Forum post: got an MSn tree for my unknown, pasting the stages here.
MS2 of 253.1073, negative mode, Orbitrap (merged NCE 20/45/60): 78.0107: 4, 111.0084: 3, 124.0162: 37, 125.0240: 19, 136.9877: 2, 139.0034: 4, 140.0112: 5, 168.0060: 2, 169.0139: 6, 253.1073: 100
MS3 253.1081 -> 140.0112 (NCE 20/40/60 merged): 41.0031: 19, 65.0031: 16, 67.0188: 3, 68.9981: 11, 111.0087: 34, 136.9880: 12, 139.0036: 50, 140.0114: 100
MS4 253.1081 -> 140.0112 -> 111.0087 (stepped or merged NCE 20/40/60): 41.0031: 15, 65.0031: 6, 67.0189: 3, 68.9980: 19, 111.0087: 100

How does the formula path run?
C13H17O5- -(C7H13O)-> C6H4O4- -(CHO)-> C5H3O3-
{"adduct": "[M-H]-", "formula": "C13H18O5", "name": "Hexyl gallate", "smiles": "c1(O)c(O)cc(C(=O)OCCCCCC)cc1O"}
